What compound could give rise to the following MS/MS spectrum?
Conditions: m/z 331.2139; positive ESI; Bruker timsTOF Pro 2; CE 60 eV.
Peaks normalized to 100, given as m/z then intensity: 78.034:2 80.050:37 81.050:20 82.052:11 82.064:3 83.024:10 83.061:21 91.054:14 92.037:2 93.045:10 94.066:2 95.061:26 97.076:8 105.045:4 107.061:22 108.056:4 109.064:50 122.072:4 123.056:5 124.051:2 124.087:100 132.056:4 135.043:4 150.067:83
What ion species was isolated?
[M+H]+
Fragment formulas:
150.067 C7H8N3O+; 124.087 C6H10N3+; 107.061 C6H7N2+; 95.061 C5H7N2+; 80.050 C5H6N+
The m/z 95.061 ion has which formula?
C5H7N2+
Formula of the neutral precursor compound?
C18H26N4O2
Double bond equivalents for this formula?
8
Which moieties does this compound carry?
methoxy; urea; benzene ring; pyrazole
SMILES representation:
COCCc1cc(NC(=O)NCC(C)(C)c2ccccc2)n(C)n1
Name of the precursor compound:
3-[3-(2-methoxyethyl)-1-methyl-1H-pyrazol-5-yl]-1-(2-methyl-2-phenylpropyl)urea
